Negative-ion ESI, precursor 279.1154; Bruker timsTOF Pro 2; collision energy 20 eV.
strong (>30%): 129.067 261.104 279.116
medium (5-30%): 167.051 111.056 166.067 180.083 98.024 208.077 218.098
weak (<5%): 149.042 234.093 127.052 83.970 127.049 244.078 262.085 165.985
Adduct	[M-H]-
Formula	C14H17FN2O3
Fragments	261.104 C14H14FN2O2-, 129.067 C5H9N2O2-, 111.056 C5H7N2O-
Neutral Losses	H2O (water) to 261.104
Smiles	NC(=O)C1CC(O)CN1C(=O)CCc1ccc(F)cc1
Name	(2S,4R)-1-[3-(4-fluorophenyl)propanoyl]-4-hydroxypyrrolidine-2-carboxamide
